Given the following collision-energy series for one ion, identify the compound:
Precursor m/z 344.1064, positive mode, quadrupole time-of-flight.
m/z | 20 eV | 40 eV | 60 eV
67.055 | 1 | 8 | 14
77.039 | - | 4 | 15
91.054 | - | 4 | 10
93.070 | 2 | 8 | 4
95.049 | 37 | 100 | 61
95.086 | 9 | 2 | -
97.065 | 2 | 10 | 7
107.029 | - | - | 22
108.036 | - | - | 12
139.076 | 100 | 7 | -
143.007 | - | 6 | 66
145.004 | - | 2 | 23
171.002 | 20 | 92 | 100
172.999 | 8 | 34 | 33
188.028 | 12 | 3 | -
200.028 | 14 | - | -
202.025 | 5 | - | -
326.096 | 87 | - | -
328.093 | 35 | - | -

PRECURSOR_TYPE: [M+H]+
Elemental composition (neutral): C16H19ClFNO4
Which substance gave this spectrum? 3-[(3-chloro-2-fluoro-4-methylphenyl)formamido]-2-(oxan-4-yl)propanoic acid
Putative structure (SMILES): Cc1ccc(C(=O)NCC(C(=O)O)C2CCOCC2)c(F)c1Cl
